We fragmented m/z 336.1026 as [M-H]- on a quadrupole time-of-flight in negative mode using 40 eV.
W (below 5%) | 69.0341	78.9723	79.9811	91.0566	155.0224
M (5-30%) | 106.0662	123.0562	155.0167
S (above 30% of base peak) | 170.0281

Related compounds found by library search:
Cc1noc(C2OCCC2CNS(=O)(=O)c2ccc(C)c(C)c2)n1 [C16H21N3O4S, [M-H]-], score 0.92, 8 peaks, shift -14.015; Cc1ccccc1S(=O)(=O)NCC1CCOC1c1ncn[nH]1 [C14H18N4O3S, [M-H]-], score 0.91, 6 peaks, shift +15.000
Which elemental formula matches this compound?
C15H19N3O4S
Can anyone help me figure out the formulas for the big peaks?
170.0281 C7H8NO2S-, 155.0167 C7H7O2S-, 123.0562 C6H7N2O-, 91.0566 C7H7-, 79.9811 H2NO2S-
From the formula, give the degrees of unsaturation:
8
Which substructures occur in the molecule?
sulfonamide, benzene ring
Any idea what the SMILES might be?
Cc1noc(C2OCCC2CNS(=O)(=O)c2ccccc2C)n1
